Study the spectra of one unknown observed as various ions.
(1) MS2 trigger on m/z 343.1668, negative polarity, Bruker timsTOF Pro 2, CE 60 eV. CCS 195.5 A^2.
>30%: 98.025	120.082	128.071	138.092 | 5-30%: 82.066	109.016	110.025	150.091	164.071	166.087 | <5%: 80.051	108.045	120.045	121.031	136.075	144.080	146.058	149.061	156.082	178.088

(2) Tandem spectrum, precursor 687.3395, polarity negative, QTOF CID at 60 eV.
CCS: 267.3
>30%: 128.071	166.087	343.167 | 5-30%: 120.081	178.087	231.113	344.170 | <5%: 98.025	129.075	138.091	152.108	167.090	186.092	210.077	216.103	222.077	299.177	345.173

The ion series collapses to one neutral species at 344.1741 from 343.1668 as [M-H]-; 344.1734 from 687.3395 as [2M-H]-.
What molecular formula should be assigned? C19H24N2O4. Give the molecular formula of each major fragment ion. from the [M-H]- precursor, 166.087 C9H12NO2-; 138.092 C8H12NO-; 128.071 C6H10NO2-; 120.082 C8H10N-; 98.025 C4H4NO2-. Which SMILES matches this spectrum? Cc1cccc(N2CC(C(=O)NC3(C(=O)O)CCCC3)CC2=O)c1C.
